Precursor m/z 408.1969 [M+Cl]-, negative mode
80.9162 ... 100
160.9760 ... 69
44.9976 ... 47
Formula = C20H28FN5O
Instrument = Orbitrap ID-X
Collision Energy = 60% (normalized)
